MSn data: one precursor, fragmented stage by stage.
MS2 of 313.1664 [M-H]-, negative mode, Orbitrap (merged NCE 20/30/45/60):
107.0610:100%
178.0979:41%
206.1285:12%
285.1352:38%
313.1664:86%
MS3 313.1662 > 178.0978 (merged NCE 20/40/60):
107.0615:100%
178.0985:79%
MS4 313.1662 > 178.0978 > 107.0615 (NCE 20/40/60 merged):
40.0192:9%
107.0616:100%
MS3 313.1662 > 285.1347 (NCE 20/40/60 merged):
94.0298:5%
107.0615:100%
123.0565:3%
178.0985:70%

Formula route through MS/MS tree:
C17H21N4O2- -(C8H9NO)-> C9H12N3O- -(C3H5NO)-> C6H7N2-
C17H21N4O2- -(C2H4)-> C15H17N4O2-
FORMULA: C17H22N4O2
SMILES: CCOc1ncccc1CNC(=O)C1CCc2nc(C)[nH]c2C1
